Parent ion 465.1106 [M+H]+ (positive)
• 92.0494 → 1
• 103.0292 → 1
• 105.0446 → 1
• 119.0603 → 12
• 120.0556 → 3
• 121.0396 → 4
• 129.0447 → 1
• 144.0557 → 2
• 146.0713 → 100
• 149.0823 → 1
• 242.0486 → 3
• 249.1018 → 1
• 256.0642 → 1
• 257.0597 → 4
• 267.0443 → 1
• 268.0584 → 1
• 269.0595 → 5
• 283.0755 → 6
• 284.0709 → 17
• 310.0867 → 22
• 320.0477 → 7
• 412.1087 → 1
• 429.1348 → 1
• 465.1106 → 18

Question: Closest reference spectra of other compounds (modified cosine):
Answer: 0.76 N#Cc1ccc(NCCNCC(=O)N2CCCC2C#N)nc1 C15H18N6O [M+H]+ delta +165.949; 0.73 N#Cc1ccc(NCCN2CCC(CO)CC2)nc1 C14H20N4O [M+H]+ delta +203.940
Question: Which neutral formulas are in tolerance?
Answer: C22H18Cl2N8 (+0.4 ppm), C15H19F6N4O4P (-3.2 ppm), C16H28Cl2F2N4OS2 (-3.5 ppm); 198 CHNOPSFCl formulas within 5 ppm
Question: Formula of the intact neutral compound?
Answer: C22H18Cl2N8
Question: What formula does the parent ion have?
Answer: C22H19Cl2N8+
Question: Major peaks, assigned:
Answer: 320.0477 C14H12Cl2N5+, 269.0595 C14H10ClN4+, 146.0713 C8H8N3+, 119.0603 C7H7N2+
Question: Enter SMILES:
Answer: Cc1cnc(-c2cnc(NCCNc3ccc(C#N)cn3)nc2-c2ccc(Cl)cc2Cl)[nH]1
Question: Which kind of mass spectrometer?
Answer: Orbitrap ID-X
Question: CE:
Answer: NCE 20/45/60 merged
